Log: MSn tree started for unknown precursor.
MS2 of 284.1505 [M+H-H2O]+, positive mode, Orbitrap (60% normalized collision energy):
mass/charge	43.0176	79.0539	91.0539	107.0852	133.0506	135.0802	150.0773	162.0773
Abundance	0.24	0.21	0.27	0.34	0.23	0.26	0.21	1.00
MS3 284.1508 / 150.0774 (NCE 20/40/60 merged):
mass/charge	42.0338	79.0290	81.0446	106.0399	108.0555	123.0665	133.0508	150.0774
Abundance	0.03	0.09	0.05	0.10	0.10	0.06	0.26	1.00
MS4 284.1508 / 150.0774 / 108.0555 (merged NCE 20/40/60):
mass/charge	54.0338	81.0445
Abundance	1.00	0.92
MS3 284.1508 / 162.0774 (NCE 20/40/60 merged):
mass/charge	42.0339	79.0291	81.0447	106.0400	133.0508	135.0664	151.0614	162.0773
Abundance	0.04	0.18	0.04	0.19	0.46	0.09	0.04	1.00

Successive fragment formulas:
C15H18N5O+, minus C9H10O gives C6H8N5+, minus CH2N2 gives C5H6N3+
C15H18N5O+, minus C8H10O gives C7H8N5+
Formula: C15H19N5O2
Smiles: Cc1oc(C)cc1C(O)CCNc1ncnc2c1ncn2C
